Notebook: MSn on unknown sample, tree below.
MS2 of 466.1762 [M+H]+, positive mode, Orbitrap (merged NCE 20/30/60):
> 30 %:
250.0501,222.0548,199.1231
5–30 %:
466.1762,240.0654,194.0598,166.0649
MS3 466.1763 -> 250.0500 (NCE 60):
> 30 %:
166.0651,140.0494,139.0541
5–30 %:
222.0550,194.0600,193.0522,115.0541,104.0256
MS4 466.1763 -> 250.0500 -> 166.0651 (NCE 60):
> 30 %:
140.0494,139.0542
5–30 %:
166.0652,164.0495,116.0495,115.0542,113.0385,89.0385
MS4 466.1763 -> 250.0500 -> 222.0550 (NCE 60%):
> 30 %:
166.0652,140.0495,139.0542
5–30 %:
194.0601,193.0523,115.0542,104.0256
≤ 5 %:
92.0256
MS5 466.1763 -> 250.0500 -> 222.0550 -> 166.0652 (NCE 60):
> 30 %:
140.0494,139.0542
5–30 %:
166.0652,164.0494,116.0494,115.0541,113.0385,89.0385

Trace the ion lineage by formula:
C28H24N3O4+ -(C13H16N2O)-> C15H8NO3+ -(C3O3)-> C12H8N+
C28H24N3O4+ -(C13H16N2O)-> C15H8NO3+ -(CO)-> C14H8NO2+ -(C2O2)-> C12H8N+
1. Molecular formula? C28H23N3O4
2. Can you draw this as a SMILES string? O=C1Nc2ccccc2C1C1CCN(C(=O)c2cccc(N3C(=O)c4ccccc4C3=O)c2)CC1
